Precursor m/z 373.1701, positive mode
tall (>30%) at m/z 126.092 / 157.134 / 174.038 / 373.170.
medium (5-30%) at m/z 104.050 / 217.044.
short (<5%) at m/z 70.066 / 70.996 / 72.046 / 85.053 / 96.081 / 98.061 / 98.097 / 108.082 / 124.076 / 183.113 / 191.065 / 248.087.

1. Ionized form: [M+H]+
2. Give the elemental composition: C19H24N4O2S
3. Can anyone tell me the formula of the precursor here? C19H25N4O2S+
4. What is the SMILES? CN(C(=O)NCc1csc(-c2ccccc2)n1)C1CCN2CCOC1C2
5. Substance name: 1-methyl-1-{4-oxa-1-azabicyclo[3.3.1]nonan-6-yl}-3-[(2-phenyl-1,3-thiazol-4-yl)methyl]urea
6. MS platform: Bruker timsTOF Pro 2
7. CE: 20/40/60 eV combined
8. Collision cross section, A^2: 196.9
